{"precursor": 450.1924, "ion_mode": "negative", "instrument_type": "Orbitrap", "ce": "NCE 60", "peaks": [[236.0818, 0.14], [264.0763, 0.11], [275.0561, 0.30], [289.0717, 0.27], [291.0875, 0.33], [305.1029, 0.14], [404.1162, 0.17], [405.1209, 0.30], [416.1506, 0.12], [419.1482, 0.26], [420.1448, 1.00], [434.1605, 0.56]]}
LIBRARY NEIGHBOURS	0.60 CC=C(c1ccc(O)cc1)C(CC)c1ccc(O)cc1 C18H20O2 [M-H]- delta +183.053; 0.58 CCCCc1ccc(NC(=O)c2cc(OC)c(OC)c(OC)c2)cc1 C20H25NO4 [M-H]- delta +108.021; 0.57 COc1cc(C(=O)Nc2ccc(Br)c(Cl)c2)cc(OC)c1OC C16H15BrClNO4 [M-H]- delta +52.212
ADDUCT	[M-H]-
FORMULA	C27H25N5O2
FRAGMENTS	434.1605 C26H20N5O2-, 420.1448 C25H18N5O2-, 419.1482 C26H19N4O2-, 291.0875 C16H11N4O2-, 289.0717 C16H9N4O2-
GROUPS	amide; methoxy; aniline nitrogen; nitrile; benzene ring; pyrimidine
SMILES	COc1ccc2c(Nc3cc(NC(=O)c4cccc(C(C)(C)C#N)c4)ccc3C)ncnc2c1
